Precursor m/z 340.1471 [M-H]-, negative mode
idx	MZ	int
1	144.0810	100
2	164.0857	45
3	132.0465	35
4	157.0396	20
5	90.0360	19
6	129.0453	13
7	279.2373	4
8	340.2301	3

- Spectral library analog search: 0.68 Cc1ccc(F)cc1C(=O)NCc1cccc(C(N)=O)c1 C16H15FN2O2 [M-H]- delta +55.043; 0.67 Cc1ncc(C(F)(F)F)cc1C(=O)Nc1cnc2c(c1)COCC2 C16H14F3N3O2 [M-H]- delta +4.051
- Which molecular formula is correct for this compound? C19H20FN3O2
- Proposed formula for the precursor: C19H19FN3O2-
- What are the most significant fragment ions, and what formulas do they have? 157.0396 C9H5N2O-; 144.0810 C10H10N-; 129.0453 C8H5N2-
- What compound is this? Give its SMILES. NC(=O)Cc1ccc(NC(=O)c2ccc(N3CCCC3)c(F)c2)cc1
- Which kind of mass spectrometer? Bruker timsTOF Pro 2
- Which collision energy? 60 eV
- Collision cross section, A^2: 194.0
